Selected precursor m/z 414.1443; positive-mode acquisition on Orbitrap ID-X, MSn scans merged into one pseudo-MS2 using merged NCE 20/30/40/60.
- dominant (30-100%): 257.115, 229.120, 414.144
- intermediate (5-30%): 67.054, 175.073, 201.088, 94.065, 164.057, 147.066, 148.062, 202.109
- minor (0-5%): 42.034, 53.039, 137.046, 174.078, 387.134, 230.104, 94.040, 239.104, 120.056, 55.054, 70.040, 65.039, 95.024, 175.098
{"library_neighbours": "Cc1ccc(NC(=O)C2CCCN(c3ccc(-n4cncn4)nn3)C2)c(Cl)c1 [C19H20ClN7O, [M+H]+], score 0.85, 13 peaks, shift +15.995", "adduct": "[M+H]+", "candidate_formulas": "C22H21F2N3OS (-0.8 ppm), C19H20ClN7O2 (+0.8 ppm), C17H16FN9O3 (+2.4 ppm), C15H18F3N9S (+3.0 ppm), C18H25Cl2N5O2 (-3.6 ppm); 83 CHNOPSFCl formulas within 5 ppm", "formula": "C19H20ClN7O2", "fragments": "257.115 C12H13N6O+; 229.120 C11H13N6+; 201.088 C9H9N6+; 175.073 C7H7N6+; 67.054 C5H7+", "smiles": "COc1ccc(Cl)cc1NC(=O)C1CCCN(c2cc(-n3cncn3)ncn2)C1"}
